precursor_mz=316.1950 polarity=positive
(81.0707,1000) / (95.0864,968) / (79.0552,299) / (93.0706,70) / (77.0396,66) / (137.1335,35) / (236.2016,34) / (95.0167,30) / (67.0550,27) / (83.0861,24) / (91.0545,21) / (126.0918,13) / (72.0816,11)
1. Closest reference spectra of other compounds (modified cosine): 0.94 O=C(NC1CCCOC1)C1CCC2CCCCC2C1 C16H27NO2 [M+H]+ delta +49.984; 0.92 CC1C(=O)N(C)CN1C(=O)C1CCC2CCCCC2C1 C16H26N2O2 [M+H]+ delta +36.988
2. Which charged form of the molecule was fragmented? [M+H]+
3. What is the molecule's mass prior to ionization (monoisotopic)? 315.1868
4. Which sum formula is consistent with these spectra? C16H29NO3S
5. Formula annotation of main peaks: 137.1335 C10H17+, 95.0864 C7H11+, 93.0706 C7H9+, 81.0707 C6H9+, 79.0552 C6H7+
6. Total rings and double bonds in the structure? 3
7. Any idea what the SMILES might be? CC(CS(C)(=O)=O)N(C)C(=O)C1CCCC2CCCCC21
8. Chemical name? N-(1-methanesulfonylpropan-2-yl)-N-methyl-decahydronaphthalene-1-carboxamide
9. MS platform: Bruker timsTOF Pro 2
10. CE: 60 eV
